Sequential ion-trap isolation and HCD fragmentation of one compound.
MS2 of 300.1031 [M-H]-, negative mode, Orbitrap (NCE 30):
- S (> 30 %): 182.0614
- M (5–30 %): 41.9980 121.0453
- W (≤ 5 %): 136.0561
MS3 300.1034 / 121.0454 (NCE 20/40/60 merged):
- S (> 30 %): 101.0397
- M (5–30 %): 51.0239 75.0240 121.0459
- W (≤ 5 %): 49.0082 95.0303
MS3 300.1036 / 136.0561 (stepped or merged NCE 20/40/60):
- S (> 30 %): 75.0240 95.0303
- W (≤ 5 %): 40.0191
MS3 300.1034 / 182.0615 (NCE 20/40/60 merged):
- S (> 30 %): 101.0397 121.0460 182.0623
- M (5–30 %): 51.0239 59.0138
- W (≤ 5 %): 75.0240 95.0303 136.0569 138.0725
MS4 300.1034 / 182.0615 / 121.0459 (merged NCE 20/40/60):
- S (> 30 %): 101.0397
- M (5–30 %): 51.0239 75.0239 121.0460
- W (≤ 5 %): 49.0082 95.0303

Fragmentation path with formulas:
C17H15FNO3-, minus C9H9NO3 gives C8H6F-
C17H15FNO3-, minus C9H8O3 gives C8H7FN-
1. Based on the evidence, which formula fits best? C17H16FNO3
2. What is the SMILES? O=C(O)CC(NC(=O)Cc1ccccc1)c1cccc(F)c1
